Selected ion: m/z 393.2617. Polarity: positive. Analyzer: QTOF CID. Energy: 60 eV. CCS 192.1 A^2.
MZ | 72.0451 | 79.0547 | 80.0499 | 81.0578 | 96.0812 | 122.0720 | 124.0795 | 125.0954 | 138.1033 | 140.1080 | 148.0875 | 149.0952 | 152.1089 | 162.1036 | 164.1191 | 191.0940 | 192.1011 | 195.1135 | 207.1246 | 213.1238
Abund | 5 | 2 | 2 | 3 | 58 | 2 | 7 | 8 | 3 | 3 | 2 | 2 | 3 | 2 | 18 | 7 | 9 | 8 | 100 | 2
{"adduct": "[M+H]+", "precursor_ion": "C19H33N6O3+", "formula": "C19H32N6O3", "rdbe": "7", "groups": "amide, alcohol, urea, piperidine", "smiles": "CC(C)c1nnc2n1CC(NC(=O)N1CCCC(O)(CC(=O)N(C)C)C1)CC2"}
